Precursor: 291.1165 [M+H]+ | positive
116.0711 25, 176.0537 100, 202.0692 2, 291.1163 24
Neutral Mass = 290.1089
Formula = C15H18N2O2S
Fragments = 176.0537 C10H10NS+, 116.0711 C5H10NO2+
Smiles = Cc1nc(-c2ccccc2)sc1C(C)N(C)CC(=O)O
Instrument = Bruker timsTOF Pro 2
Collision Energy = 20 eV
Ccs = 239.9
